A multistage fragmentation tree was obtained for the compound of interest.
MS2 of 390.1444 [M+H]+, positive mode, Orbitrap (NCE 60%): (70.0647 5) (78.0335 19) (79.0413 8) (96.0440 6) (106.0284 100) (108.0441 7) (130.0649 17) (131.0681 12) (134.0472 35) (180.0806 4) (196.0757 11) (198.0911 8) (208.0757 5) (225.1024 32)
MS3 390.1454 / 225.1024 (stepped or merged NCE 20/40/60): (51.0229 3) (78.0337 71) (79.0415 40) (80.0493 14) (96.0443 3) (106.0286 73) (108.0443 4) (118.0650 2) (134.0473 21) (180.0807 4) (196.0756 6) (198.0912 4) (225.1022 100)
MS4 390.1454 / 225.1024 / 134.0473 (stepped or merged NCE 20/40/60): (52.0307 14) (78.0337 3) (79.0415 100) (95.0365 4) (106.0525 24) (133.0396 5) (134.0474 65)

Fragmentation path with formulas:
C22H20N3O4+, minus C8H7NO3 gives C14H13N2O+, minus C7H7 gives C7H6N2O+
{"formula": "C22H19N3O4", "smiles": "O=C(NC(Cc1ccccc1)C(=O)Nc1ccc2c(c1)OCO2)c1cccnc1"}
